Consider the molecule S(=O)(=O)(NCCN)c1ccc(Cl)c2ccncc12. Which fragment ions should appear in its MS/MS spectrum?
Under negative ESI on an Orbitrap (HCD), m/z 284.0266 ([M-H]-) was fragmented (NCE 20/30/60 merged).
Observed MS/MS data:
284.0255 100 (C11H11ClN3O2S-),
220.0640 45,
64.9698 23 (HO2S-),
63.9621 10 (O2S-),
162.0111 10
